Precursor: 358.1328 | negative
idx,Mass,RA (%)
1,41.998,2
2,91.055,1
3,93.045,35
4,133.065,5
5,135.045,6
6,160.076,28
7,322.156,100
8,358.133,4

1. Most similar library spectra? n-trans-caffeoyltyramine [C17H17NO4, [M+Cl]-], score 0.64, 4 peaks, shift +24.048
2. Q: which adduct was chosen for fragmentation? [M+Cl]-
3. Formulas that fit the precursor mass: C19H21N3O2 (+0.1 ppm), C11H25N5O4S (+2.1 ppm), C12H18FN9O (+4.8 ppm); 14 CHNOPSFCl formulas within 5 ppm
4. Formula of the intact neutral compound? C19H21N3O2
5. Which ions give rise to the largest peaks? 322.156 C19H20N3O2-; 160.076 C10H10NO-; 133.065 C9H9O-; 93.045 C5H5N2-
6. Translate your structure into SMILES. Cc1ccc(C(=O)N2CCCC(C(=O)Nc3ccncc3)C2)cc1
7. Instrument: Orbitrap ID-X
8. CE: stepped or merged NCE 15/20/60
